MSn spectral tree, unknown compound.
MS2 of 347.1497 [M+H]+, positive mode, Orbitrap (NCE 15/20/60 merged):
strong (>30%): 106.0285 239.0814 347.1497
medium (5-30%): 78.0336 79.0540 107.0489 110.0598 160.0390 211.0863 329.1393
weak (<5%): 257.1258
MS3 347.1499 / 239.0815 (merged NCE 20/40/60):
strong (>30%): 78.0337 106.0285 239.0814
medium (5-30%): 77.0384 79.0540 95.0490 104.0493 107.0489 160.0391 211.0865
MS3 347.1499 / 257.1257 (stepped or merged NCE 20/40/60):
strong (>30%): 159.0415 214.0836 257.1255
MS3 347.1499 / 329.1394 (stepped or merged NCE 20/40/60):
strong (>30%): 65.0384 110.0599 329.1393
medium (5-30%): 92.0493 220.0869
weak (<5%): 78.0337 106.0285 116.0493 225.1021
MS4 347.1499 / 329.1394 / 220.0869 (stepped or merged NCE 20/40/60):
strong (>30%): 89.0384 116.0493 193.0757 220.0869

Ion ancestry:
C20H19N4O2+, minus C6H8N2 gives C14H11N2O2+
C20H19N4O2+, minus H2O gives C20H17N4O+, minus C6H7NO gives C14H10N3+
Provide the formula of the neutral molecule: C20H18N4O2
Q: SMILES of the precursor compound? Cc1ccnc(NC(=O)c2cccc(NC(=O)c3cccnc3)c2C)c1
